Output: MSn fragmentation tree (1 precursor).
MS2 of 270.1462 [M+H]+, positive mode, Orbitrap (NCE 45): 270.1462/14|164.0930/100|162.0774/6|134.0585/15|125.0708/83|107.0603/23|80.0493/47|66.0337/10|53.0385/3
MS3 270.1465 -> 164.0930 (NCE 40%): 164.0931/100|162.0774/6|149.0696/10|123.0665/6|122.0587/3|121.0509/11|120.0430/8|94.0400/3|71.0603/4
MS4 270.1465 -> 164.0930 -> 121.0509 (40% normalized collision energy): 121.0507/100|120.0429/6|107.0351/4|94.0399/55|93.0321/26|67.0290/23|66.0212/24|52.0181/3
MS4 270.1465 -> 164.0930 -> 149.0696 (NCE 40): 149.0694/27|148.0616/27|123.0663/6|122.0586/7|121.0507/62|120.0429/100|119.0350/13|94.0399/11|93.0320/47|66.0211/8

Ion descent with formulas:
C13H16N7+ -(C6H6N2)-> C7H10N5+ -(C2H5N)-> C5H5N4+
C13H16N7+ -(C6H6N2)-> C7H10N5+ -(CH3)-> C6H7N5+
- MolecularFormula: C13H15N7
- Inferred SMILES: Cc1cnc(Cn2cnc3c(N(C)C)ncnc32)cn1
